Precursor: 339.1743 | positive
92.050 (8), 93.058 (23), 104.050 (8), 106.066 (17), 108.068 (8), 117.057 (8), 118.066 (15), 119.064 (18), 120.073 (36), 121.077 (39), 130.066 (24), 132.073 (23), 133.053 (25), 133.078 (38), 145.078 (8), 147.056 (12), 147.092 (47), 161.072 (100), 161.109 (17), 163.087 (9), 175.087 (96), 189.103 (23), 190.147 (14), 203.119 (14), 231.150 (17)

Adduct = [M+H]+
Formula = C17H26N2O3S
Precursor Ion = C17H27N2O3S+
Smiles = CCCS(=O)(=O)CC(=O)Nc1cccc(N2CCCCCC2)c1
Instrument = Bruker timsTOF Pro 2
Collision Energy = 60 eV
Ccs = 188.4
